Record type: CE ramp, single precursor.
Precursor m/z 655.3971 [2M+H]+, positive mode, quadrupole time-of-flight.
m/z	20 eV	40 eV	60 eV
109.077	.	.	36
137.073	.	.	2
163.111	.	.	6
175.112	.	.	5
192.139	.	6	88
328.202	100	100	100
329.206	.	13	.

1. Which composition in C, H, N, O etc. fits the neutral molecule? C19H25N3O2
2. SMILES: COc1ccc2c(c1)C(C)CN(C(=O)Cc1c(C)n[nH]c1C)CC2
